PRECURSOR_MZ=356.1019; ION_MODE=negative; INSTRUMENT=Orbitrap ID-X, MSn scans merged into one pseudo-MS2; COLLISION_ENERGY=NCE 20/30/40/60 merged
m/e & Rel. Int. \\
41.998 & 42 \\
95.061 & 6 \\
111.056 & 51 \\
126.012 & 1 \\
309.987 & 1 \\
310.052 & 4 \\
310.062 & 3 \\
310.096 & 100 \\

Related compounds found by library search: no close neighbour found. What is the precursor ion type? [M+HCOO]-. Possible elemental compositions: C14H18ClN3O3 (+0.1 ppm), C10H16F3N5OS (+3.0 ppm), C12H22FNO3S2 (+3.8 ppm); 19 CHNOPSFCl formulas within 5 ppm. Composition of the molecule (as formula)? C14H18ClN3O3. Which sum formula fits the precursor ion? C15H19ClN3O5-. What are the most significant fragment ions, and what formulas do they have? 310.096 C14H17ClN3O3-; 111.056 C5H7N2O-; 41.998 CNO-. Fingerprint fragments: 41.998 = cyanate. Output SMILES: CCOC(=O)N1CCN(C(=O)Nc2cccc(Cl)c2)CC1.
